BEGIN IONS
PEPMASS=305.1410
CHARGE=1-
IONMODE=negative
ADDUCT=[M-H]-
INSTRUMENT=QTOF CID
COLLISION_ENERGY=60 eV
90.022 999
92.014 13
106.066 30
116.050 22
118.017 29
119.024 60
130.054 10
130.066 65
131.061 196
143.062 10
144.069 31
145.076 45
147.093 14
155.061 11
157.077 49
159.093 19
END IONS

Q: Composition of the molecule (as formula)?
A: C18H18N4O
Q: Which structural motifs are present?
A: amide; aniline nitrogen; nitrile; benzene ring
Q: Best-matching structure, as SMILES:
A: Cc1cccc2c1N(C1CC1)CCN2C(=O)c1c[nH]c(C#N)c1
